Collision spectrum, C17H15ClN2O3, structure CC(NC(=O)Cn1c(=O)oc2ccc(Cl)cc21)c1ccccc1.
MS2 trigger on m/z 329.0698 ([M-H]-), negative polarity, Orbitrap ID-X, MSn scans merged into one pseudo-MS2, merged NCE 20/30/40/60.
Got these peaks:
**Big peaks [above 30% of base peak]** 154.006 / 182.001
**Mid-size peaks [5-30%]** 151.991 / 329.069
**Small peaks [below 5%]** 82.030 / 126.011 / 126.996 / 167.985 / 179.001 / 180.009
